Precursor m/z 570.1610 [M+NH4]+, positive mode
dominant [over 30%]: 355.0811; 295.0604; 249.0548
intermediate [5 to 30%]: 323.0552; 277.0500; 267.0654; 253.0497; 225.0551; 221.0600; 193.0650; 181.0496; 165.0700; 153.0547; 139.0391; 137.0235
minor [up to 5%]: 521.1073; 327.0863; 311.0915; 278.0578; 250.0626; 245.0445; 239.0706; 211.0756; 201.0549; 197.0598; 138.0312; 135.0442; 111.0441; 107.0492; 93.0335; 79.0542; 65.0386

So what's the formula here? C28H24O12
How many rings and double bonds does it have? 17
MS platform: Orbitrap ID-X, MSn scans merged into one pseudo-MS2
CE: merged NCE 15/20/40/60
